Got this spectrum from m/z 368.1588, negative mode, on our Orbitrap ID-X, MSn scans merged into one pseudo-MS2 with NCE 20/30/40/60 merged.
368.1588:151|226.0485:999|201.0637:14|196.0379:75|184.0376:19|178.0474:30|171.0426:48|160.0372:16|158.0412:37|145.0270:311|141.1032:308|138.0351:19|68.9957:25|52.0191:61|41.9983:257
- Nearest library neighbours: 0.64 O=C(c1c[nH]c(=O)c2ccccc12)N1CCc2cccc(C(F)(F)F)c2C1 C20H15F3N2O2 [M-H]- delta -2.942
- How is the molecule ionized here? [M-H]-
- Possible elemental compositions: C18H22F3N3O2 (-0.9 ppm), C15H29ClFN3O2S (+2.1 ppm), C15H23F4N3O3 (-4.0 ppm); 32 CHNOPSFCl formulas within 5 ppm
- Which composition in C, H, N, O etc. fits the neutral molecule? C18H22F3N3O2
- Elemental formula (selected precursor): C18H21F3N3O2-
- Fragmentation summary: 226.0485 C11H7F3NO-; 196.0379 C10H5F3N-; 171.0426 C9H6F3-; 145.0270 C7H4F3-; 141.1032 C7H13N2O-; 52.0191 C3H2N-; 41.9983 CNO-
- Compute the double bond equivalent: 8
- What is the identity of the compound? N-{5-oxo-1-[3-(trifluoromethyl)phenyl]pyrrolidin-3-yl}-3-(pyrrolidin-3-yl)propanamide
- Propose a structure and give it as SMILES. FC(F)(F)c1cccc(N2CC(NC(=O)CCC3CCNC3)CC2=O)c1
